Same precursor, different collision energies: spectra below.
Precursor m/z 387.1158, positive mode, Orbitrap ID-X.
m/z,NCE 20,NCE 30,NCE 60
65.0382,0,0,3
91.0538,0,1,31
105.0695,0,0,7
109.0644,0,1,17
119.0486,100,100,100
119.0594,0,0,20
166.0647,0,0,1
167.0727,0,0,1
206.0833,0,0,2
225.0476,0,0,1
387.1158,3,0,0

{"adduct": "[M+H]+", "fragments": "119.0486 C8H7O+, 91.0538 C7H7+", "formula": "C23H18N2O2S", "smiles": "O=c1c(SCC(=O)c2ccc(C)cc2)nccn1-c1cccc2ccccc12"}
